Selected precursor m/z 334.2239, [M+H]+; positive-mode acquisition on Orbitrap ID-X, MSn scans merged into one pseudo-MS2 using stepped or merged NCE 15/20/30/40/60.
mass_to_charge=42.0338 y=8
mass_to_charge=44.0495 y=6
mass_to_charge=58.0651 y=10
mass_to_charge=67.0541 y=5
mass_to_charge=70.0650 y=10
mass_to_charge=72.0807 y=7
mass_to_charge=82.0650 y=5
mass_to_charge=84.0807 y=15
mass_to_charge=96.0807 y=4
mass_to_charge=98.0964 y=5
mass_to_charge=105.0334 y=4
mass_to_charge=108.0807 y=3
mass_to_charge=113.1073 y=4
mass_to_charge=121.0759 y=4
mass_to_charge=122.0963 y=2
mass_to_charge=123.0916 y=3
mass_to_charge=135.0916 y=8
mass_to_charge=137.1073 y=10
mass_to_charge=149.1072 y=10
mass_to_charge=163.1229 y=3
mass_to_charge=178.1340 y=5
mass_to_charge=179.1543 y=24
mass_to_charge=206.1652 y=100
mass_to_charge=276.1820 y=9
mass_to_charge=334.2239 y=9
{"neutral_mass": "333.2165", "formula": "C17H27N5O2", "fragments": "206.1652 C12H20N3+, 179.1543 C11H19N2+, 84.0807 C5H10N+, 70.0650 C4H8N+, 58.0651 C3H8N+", "groups": "methoxy, tertiary amine, nitrile", "smiles": "COC(C)c1noc(CN2CCCN(C3CCC(C#N)C3)CC2)n1"}
